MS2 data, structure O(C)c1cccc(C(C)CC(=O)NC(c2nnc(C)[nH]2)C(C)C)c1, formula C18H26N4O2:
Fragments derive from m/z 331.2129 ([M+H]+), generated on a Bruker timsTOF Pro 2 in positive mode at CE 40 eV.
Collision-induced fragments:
**Big peaks [over 30%]** 135.081 [C9H11O+]	138.103 [C7H12N3+]
**Mid-size peaks [5 to 30%]** 96.056 [C4H6N3+]	105.070 [C8H9+]
**Small peaks [up to 5%]** 84.056 [C3H6N3+]	110.072	121.065 [C8H9O+]	155.130 [C7H15N4+]
CCS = 175.8
